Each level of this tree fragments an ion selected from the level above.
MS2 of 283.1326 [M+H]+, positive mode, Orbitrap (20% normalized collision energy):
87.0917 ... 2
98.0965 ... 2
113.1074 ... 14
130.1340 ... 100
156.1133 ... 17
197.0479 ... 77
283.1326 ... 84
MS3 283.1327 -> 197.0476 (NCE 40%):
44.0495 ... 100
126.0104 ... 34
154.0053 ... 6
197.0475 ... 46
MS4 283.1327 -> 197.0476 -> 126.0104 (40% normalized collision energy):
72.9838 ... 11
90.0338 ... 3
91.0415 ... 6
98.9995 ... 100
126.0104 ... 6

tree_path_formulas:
C13H20ClN4O+ -(C4H10N2)-> C9H10ClN2O+ -(C3H5NO)-> C6H5ClN+
Chemical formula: C13H19ClN4O. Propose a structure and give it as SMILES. O=C(NCCN1CCNCC1)Nc1ccc(Cl)cc1. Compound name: 3-(4-Chlorophenyl)-1-[2-(piperazin-1-yl)ethyl]urea.
